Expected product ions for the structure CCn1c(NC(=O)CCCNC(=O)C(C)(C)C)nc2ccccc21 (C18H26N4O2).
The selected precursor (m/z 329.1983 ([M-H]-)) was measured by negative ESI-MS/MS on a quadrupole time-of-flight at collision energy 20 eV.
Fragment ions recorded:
> 30 %: 329.199 [C18H25N4O2-],160.088 [C9H10N3-]
5–30 %: 168.103 [C9H14NO2-],132.057 [C7H6N3-]
≤ 5 %: 140.108 [C8H14NO-]
